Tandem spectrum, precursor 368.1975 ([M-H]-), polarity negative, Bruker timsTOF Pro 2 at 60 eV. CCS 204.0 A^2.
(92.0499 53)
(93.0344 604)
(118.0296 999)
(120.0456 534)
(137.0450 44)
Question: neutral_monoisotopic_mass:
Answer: 369.2052
Question: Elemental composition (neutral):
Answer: C21H27N3O3
Question: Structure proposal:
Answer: Cc1noc(C)c1CC(=O)NC1CC2(CCN(C)CC2)Oc2ccccc21
